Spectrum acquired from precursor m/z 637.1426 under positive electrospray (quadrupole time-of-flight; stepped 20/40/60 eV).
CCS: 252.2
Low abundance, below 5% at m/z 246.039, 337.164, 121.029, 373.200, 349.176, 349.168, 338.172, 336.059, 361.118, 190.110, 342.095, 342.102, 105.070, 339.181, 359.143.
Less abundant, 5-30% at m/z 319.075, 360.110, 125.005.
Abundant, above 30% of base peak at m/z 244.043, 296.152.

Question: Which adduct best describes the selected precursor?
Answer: [2M+H]+
Question: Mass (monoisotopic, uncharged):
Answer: 318.0674
Question: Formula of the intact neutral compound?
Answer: C15H14N2O4S
Question: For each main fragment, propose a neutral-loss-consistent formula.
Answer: 319.075 C15H15N2O4S+, 244.043 C13H10NO2S+, 125.005 C6H5OS+
Question: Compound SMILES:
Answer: Cc1csc(C(=O)Nc2ccc(C(=O)NCC(=O)O)cc2)c1
